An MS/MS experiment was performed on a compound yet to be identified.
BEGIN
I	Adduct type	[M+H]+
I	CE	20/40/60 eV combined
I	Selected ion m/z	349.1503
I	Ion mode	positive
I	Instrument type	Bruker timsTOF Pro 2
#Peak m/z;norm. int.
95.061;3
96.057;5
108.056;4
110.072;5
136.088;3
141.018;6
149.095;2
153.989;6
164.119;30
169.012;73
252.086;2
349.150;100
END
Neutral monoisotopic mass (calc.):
348.1420
Which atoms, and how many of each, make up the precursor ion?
C17H22FN4OS+
Which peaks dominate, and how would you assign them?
169.012 C8H6FOS+; 141.018 C7H6FS+; 108.056 C5H6N3+
Suggest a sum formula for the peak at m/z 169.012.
C8H6FOS+
Elemental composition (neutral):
C17H21FN4OS
Unsaturation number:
9
Enter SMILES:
CSc1cccc(F)c1C(=O)NC1CCCN(c2ccnn2C)C1
